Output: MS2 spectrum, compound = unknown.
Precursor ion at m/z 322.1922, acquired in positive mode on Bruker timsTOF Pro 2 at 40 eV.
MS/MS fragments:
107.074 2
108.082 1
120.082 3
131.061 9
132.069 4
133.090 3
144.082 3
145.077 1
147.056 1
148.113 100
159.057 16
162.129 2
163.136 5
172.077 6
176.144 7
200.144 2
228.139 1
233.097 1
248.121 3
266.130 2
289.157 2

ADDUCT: [M+H]+
FORMULA: C20H23N3O
GROUPS: aniline nitrogen; benzene ring; pyridine; pyrimidine
SMILES: CN(Cc1cc(=O)n2ccccc2n1)c1ccc(C(C)(C)C)cc1
NAME: 2-{[(4-tert-butylphenyl)(methyl)amino]methyl}-4H-pyrido[1,2-a]pyrimidin-4-one
